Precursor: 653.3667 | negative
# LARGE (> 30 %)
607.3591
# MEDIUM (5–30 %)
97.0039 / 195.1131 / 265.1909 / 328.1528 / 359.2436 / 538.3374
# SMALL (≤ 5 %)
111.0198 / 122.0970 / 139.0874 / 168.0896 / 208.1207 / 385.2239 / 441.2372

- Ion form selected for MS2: [M+HCOO]-
- What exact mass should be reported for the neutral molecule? 608.3686
- Proposed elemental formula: C33H48N6O5
- What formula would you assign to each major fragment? 607.3591 C33H47N6O5-, 538.3374 C30H44N5O4-, 385.2239 C21H29N4O3-, 265.1909 C15H25N2O2-, 195.1131 C10H15N2O2-
- What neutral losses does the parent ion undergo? CH2O2 (formic acid from the adduct) to 607.3591
- Enter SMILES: CCC(C)C(NC(=O)C(CC1CCCCC1)NC(=O)c1ccno1)C(=O)NCc1cccc(C(=O)N2CCC(CN)CC2)c1
- Which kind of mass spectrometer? Orbitrap ID-X
- Energy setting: stepped or merged NCE 15/20/60
